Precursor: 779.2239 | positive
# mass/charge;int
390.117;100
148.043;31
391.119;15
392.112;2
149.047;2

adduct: [2M+H]+
formula: C15H23N3O5S2
precursor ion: C30H47N6O10S4+
fragments: 148.043 C5H10NO2S+
groups: amide, sulfone, tertiary amine, sulfonamide, benzene ring
smiles: O=S1(=O)CCN(CC(=O)Nc2ccc(C)c(S(=O)(=O)N(C)C)c2)CC1
instrument: Bruker timsTOF Pro 2
collision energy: 40 eV
ccs: 255.1
